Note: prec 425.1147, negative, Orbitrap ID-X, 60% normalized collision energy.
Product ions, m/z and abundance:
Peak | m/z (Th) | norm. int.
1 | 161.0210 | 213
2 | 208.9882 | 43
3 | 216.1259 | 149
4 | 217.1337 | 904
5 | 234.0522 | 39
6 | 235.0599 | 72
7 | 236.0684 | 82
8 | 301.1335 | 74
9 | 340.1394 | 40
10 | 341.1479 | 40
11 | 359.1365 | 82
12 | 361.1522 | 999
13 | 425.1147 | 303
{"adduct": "[M-H]-", "precursor_ion": "C20H20F3N2O3S-", "formula": "C20H21F3N2O3S", "groups": "amide; aniline nitrogen; sulfonamide; benzene ring; trifluoromethyl", "smiles": "O=S(=O)(Nc1ccc(C(=O)N2CCCCCC2)cc1)c1cccc(C(F)(F)F)c1"}
